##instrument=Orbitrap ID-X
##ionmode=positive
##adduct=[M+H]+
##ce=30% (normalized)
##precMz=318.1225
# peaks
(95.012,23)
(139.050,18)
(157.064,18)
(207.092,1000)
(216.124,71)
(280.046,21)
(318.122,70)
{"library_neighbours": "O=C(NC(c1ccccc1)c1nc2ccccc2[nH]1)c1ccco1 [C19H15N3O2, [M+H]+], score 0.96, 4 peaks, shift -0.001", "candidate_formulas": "C14H16ClN7 (-1.1 ppm), C11H25ClNO5P (-2.1 ppm), C19H15N3O2 (-3.8 ppm); 27 CHNOPSFCl formulas within 5 ppm", "formula": "C19H15N3O2", "smiles": "COc1cccc(-c2cc3nc(-c4ccccc4)cc(=O)n3[nH]2)c1"}
